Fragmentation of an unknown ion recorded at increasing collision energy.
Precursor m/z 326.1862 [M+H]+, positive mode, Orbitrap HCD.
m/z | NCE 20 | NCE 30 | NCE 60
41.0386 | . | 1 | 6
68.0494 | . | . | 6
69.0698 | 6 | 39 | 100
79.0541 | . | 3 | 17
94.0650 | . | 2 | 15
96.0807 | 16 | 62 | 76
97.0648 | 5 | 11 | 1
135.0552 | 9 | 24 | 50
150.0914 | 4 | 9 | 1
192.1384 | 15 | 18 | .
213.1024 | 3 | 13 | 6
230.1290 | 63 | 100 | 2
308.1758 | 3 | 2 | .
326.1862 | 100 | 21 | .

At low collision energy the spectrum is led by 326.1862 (C19H24N3O2+); at high energy, 69.0698 (C5H9+) takes over.
{"fragments": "230.1290 C13H16N3O+, 213.1024 C13H13N2O+, 192.1384 C12H18NO+, 135.0552 C7H7N2O+, 97.0648 C6H9O+, 96.0807 C6H10N+, 94.0650 C6H8N+, 79.0541 C6H7+", "formula": "C19H23N3O2", "smiles": "O=C(C1CCCC1)N1CC2CCC2(Nc2nc3ccccc3o2)C1"}
